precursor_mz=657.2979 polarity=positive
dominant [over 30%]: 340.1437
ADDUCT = [2M+Na]+
NEUTRAL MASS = 317.1540
FORMULA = C17H20FN3O2
FRAGMENTS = 340.1437 C17H20FN3NaO2+
INSTRUMENT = Bruker timsTOF Pro 2
COLLISION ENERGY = stepped 20/40/60 eV
CCS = 255.2
